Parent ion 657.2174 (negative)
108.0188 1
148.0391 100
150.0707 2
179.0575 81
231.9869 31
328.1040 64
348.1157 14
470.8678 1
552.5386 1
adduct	[2M-H]-
neutral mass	329.1124
formula	C15H15N5O4
precursor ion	C30H29N10O8-
smiles	NC(=O)CCn1ccc(NC(=O)Cn2c(=O)oc3ccccc32)n1
instrument	Bruker timsTOF Pro 2
collision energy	40 eV
ccs	258.0
